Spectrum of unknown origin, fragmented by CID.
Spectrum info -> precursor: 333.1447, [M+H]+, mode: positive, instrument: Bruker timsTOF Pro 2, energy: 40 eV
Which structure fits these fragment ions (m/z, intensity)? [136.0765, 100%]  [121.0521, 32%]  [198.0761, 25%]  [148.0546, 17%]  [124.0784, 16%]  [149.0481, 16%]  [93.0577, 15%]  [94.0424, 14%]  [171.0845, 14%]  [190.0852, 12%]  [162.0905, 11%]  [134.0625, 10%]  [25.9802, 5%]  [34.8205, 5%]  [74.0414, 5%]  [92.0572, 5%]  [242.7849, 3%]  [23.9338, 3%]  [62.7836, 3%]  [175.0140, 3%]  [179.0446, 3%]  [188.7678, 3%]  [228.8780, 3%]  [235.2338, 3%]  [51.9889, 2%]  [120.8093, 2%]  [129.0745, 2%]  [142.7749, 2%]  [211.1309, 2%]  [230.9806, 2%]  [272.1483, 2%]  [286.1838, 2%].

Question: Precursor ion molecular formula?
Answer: C17H21N2O5+
Question: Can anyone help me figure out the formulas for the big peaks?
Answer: 198.0761 C9H12NO4+; 136.0765 C8H10NO+; 121.0521 C7H7NO+
Question: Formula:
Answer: C17H20N2O5
Question: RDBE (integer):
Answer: 9
Question: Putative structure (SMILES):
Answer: COc1ccc(N2CC(C(=O)N3CCCC3C(=O)O)CC2=O)cc1
